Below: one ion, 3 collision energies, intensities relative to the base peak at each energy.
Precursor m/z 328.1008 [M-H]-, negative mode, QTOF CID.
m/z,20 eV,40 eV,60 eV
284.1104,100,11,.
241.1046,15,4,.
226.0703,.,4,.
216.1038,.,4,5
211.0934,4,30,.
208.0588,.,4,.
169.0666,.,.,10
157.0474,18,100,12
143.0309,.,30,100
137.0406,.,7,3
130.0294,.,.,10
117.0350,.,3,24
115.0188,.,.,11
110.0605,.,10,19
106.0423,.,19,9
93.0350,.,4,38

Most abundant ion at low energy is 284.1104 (C14H16F2NO3-); at high energy it is 143.0309 (C7H5F2O-).
Peak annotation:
284.1104 C14H16F2NO3-, 157.0474 C8H7F2O-, 143.0309 C7H5F2O-, 130.0294 C8H4NO-, 110.0605 C6H8NO-, 106.0423 C7H6O-, 93.0350 C6H5O-
Molecular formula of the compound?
C15H17F2NO5
What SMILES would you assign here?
O=C(O)CC(=O)NC1(c2ccc(OC(F)F)cc2)CCOCC1
